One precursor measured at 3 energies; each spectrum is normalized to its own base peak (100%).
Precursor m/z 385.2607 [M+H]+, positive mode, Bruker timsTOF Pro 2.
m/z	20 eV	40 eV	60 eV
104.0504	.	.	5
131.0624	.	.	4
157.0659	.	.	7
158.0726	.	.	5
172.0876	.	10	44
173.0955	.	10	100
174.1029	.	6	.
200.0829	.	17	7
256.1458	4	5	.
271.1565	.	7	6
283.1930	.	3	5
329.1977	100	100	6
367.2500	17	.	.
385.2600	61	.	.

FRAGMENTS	367.2500 C22H31N4O+; 329.1977 C18H25N4O2+; 200.0829 C11H10N3O+; 172.0876 C10H10N3+
FORMULA	C22H32N4O2
SMILES	Cc1nn(C(C)(C)C)c2nc(C3CC3)cc(C(=O)N3CCCC3C(C)(C)O)c12
NAME	2-(1-{1-tert-butyl-6-cyclopropyl-3-methyl-1H-pyrazolo[3,4-b]pyridine-4-carbonyl}pyrrolidin-2-yl)propan-2-ol
